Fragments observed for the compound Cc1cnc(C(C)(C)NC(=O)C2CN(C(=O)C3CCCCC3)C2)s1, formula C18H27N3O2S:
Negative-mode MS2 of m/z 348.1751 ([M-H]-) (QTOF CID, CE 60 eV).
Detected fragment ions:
mz,intensity
98.007,100
81.975,9
64.020,7
126.093,7
166.123,6
132.045,6
124.076,5
108.047,5
